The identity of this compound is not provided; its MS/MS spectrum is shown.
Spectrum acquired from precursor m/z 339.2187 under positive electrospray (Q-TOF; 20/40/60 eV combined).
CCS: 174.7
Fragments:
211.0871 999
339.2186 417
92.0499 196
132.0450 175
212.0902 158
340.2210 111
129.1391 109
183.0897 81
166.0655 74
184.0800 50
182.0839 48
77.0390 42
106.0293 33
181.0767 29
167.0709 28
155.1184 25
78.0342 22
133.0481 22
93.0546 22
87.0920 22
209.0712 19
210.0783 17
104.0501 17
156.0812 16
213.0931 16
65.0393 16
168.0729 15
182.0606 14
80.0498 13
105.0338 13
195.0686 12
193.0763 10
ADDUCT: [M+H]+
FORMULA: C20H26N4O
SMILES: CC(C)N1CCN(C(=O)c2ccccc2NCc2cccnc2)CC1
